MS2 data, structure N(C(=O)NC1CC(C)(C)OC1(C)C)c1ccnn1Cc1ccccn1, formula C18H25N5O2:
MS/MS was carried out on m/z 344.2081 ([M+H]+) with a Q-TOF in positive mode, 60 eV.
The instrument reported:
80.0509  89 "C5H6N+"
92.0506  1000 "C6H6N+"
96.0566  56 "C4H6N3+"
107.0616  201 "C6H7N2+"
118.0536  42
131.0610  125
158.0725  30 "C9H8N3+"
201.0775  56 "C10H9N4O+"
CCS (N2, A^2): 187.8
